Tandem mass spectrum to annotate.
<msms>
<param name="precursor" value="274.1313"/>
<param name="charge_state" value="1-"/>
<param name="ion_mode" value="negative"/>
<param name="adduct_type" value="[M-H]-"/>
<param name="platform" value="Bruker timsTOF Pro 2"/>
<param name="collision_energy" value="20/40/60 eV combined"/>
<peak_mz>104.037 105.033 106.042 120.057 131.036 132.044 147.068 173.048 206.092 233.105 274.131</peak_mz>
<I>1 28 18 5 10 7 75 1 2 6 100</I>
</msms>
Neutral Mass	275.1382
Precursor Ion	C13H16N5O2-
Fragments	233.105 C11H13N4O2-; 147.068 C7H7N4-; 131.036 C6H3N4-; 120.057 C6H6N3-; 106.042 C5H4N3-
Formula	C13H17N5O2
Rdbe	8
Groups	amide; pyrazole
Smiles	n1(C)cc(-c2n[nH]cc2C(=O)NC2CCOCC2)cn1
